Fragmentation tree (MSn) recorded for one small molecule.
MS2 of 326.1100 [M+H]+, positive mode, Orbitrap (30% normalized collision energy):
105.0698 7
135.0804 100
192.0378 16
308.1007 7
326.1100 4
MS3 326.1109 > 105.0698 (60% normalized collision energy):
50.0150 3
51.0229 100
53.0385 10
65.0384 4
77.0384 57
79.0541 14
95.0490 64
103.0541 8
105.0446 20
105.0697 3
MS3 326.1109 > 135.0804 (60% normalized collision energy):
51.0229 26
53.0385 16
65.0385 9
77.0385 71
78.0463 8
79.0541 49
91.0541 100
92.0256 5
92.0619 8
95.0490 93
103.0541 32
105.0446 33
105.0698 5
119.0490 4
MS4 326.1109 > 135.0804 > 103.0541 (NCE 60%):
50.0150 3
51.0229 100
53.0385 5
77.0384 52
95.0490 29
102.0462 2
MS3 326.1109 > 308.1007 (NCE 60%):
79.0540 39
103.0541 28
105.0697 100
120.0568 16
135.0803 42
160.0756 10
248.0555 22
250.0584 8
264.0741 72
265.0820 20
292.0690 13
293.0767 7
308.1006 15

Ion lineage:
C15H15F3N3O2+ -(C7H6F3N3O2)-> C8H9+
C15H15F3N3O2+ -(C6H4F3N3O)-> C9H11O+ -(CH4O)-> C8H7+
C15H15F3N3O2+ -(H2O)-> C15H13F3N3O+
- Composition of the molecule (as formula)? C15H14F3N3O2
- Suggested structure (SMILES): COc1cccc(CCNC(=O)c2nccc(C(F)(F)F)n2)c1
